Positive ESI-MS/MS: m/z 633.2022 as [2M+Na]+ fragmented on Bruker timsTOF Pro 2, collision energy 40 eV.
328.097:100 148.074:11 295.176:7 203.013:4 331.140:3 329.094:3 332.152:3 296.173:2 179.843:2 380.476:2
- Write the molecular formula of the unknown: C16H16FNO4
- Putative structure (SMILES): C1CC1N(CC(C)C(=O)O)C(=O)c1cc2cc(F)ccc2o1
- So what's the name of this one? 3-[N-cyclopropyl-1-(5-fluoro-1-benzofuran-2-yl)formamido]-2-methylpropanoic acid
